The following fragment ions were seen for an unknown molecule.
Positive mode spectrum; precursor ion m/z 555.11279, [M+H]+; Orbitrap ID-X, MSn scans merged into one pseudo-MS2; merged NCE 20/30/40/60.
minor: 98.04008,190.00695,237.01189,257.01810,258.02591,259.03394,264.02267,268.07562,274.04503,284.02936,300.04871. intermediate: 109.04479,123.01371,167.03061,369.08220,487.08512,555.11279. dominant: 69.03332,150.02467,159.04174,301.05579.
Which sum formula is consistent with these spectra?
C27H18F4N4O3S
Can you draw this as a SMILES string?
Fc1ccc(Oc2ccc3nc(NC(=O)C4CC4)sc3c2C#N)cc1NC(=O)Cc1cccc(C(F)(F)F)c1
